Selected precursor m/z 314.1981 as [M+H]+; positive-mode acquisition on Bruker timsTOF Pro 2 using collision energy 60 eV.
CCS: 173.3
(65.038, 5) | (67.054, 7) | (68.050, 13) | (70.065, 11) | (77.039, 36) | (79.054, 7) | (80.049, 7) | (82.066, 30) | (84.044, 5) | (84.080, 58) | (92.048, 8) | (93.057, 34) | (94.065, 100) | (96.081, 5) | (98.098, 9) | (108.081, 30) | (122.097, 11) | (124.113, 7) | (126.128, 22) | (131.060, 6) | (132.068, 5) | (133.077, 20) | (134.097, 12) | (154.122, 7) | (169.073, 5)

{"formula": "C17H23N5O", "fragments": "133.077 C8H9N2+, 126.128 C8H16N+, 108.081 C7H10N+, 94.065 C6H8N+, 93.057 C6H7N+, 84.080 C5H10N+, 82.066 C5H8N+, 77.039 C6H5+", "name": "1-propyl-N-[2-(1H-1,2,3-triazol-1-yl)phenyl]piperidine-4-carboxamide", "smiles": "CCCN1CCC(C(=O)Nc2ccccc2-n2ccnn2)CC1"}
